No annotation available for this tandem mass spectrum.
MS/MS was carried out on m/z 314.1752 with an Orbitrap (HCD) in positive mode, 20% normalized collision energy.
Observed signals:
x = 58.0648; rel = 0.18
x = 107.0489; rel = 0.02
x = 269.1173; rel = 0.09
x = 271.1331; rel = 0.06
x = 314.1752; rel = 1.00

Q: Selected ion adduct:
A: [M]+
Q: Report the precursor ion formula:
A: C19H24NO3+
Q: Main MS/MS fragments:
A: 271.1331 C17H19O3+; 269.1173 C17H17O3+; 58.0648 C3H8N+
Q: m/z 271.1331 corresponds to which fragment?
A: C17H19O3+
Q: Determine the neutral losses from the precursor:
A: C2H7N (dimethylamine or ethylamine) to 269.1173
Q: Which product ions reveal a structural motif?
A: 107.0489 = hydroxybenzyl; 58.0648 = dimethyliminium
Q: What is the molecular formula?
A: C19H24NO3+
Q: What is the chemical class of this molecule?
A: Isoquinolines and derivatives
Q: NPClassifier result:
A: Alkaloids; Tyrosine alkaloids; Isoquinoline alkaloids
Q: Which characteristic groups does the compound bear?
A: phenol; methoxy; quaternary ammonium; benzene ring
Q: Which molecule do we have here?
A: Magnocurarine
Q: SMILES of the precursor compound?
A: COc1cc2c(cc1O)C(Cc1ccc(O)cc1)[N+](C)(C)CC2
